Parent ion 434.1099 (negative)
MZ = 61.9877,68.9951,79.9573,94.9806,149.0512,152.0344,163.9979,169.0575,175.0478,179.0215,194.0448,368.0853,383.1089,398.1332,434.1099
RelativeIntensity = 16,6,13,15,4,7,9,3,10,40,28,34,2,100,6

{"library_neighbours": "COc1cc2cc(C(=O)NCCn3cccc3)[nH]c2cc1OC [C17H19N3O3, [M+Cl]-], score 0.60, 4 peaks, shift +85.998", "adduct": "[M+Cl]-", "neutral_mass": "399.1406", "candidate_formulas": "C18H20F3N3O4 (-0.2 ppm), C11H20F3N9O2S (-1.9 ppm), C20H24ClF2NO3 (-2.0 ppm), C15H30ClN3O3S2 (-3.0 ppm), C11H26ClN9OS2 (+3.7 ppm); 70 CHNOPSFCl formulas within 5 ppm", "formula": "C18H20F3N3O4", "fragments": "398.1332 C18H19F3N3O4-; 368.0853 C16H13F3N3O4-; 68.9951 CF3-", "rdbe": "9", "groups": "amide, methoxy, benzene ring, pyrazole, trifluoromethyl", "smiles": "c1(C(F)(F)F)nn(CC(=O)Nc2cc(OC)c(OC)c(OC)c2)c2c1CCC2", "name": "2-[3-(trifluoromethyl)-5,6-dihydrocyclopenta[c]pyrazol-1(4H)-yl]-N-(3,4,5-trimethoxyphenyl)acetamide", "instrument": "Orbitrap ID-X, MSn scans merged into one pseudo-MS2", "collision_energy": "merged NCE 15/20/40/60"}
